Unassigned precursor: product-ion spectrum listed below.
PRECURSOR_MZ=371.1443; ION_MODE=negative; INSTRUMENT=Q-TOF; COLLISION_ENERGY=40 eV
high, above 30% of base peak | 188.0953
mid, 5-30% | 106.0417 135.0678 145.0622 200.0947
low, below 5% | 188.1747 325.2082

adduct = [M-H]-
fragments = 200.0947 C10H10N5-; 135.0678 C6H7N4-
formula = C18H18F2N6O
smiles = CCc1nnc(C2CN(C(=O)c3cc(C)c(F)cc3F)Cc3c[nH]nc32)[nH]1
